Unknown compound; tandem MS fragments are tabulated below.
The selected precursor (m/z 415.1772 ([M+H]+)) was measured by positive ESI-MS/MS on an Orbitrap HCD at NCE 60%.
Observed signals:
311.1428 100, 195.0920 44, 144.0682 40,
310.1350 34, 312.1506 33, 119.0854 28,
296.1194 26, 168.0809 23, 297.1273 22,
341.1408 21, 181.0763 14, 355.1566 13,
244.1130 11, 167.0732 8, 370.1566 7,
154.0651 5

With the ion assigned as [M+H]+, the free molecule has mass 415.1772 - 1.0073 = 414.1699.
Filtering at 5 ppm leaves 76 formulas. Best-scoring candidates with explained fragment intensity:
C11H21F3N10O4 0.0 ppm, 100%
C21H23FN4O4 -1.0 ppm, 100%
C15H24FN8O3P +1.5 ppm, 100%
C24H22N4O3 +1.8 ppm, 100%
C14H23FN10O2S -2.6 ppm, 100%
Coverage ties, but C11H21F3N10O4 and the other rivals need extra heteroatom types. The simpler C24H22N4O3 is right (+1.8 ppm; RDBE 16).
Fragments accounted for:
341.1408 C21H17N4O+, loss of C3H6O2 (methyl acetate or propionic acid)
312.1506 C21H18N3+, loss of C3H5NO3
310.1350 C21H16N3+, loss of C3H7NO3
296.1194 C20H14N3+, loss of C4H9NO3
195.0920 C13H11N2+, loss of C11H12N2O3
168.0809 C12H10N+, loss of C12H13N3O3
144.0682 C9H8N2+, loss of C15H15N2O3
Matched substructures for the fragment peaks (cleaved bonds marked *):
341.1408 *c1ccc(-c2ccc(-n3ccnc3)cc2)n1-c1ccc(C(N)=O)cc1C
312.1506 *Cc1ccc(-c2ccc(-n3ccnc3)cc2)n1-c1ccc(*)cc1C
310.1350 *Cc1ccc(-c2ccc(-n3ccnc3)cc2)n1-c1ccc(*)cc1C
296.1194 *c1ccc(-n2c(*)ccc2-c2ccc(-n3ccnc3)cc2)c(C)c1
State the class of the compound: Azoles / Imidazoles
Best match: c1cncn1-c1ccc(-c2ccc(CCC(=O)O)n2-c2ccc(C(N)=O)cc2C)cc1 [C24H22N4O3]
